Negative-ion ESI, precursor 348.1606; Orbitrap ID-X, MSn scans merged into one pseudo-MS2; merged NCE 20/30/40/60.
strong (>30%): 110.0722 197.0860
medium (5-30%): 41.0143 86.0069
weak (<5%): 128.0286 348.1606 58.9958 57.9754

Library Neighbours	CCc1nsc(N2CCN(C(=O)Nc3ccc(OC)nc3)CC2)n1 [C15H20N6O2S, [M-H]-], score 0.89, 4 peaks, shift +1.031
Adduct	[M-H]-
Candidate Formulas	C20H25F2NS (+0.9 ppm), C15H23N7OS (-1.7 ppm), C11H26ClF2N5O3 (-3.9 ppm); 23 CHNOPSFCl formulas within 5 ppm
Formula	C15H23N7OS
Fragments	197.0860 C8H13N4S-, 110.0722 C5H8N3-, 41.0143 CHN2-
Smiles	CCc1nsc(N2CCN(C(=O)Nc3cn(C)nc3CC)CC2)n1
